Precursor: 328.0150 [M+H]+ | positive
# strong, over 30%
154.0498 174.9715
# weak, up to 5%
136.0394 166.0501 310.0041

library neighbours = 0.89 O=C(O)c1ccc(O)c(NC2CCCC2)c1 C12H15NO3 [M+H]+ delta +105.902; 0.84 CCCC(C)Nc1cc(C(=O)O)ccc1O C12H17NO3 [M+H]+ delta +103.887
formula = C14H11Cl2NO4
fragments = 310.0041 C14H10Cl2NO3+; 174.9715 C7H5Cl2O+; 154.0498 C7H8NO3+; 136.0394 C7H6NO2+
smiles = O=C(O)c1ccc(NCc2cc(Cl)cc(Cl)c2O)cc1O
instrument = Orbitrap ID-X
collision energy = NCE 15
